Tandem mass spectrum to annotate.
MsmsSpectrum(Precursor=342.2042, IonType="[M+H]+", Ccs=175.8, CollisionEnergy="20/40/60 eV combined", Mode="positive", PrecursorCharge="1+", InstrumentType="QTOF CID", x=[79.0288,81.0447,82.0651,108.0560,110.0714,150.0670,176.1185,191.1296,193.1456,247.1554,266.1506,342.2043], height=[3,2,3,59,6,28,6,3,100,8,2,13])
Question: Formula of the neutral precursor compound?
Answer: C17H23N7O
Question: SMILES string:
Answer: O=C(CCNc1ncccn1)N1CCC(c2nnc3n2CCC3)CC1
Question: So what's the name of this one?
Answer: 3-[(pyrimidin-2-yl)amino]-1-(4-{5H,6H,7H-pyrrolo[2,1-c][1,2,4]triazol-3-yl}piperidin-1-yl)propan-1-one
